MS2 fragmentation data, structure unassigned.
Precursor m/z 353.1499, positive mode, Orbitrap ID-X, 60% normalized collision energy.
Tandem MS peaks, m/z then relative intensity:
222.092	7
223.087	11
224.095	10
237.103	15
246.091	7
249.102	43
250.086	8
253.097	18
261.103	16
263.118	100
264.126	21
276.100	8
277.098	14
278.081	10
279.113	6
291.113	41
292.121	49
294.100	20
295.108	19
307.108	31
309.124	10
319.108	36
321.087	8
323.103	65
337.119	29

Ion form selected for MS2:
[M+H]+
Which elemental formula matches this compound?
C20H20N2O4
Output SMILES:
COc1cc(-c2cc(-c3cccc(O)c3)cnc2N)cc(OC)c1OC
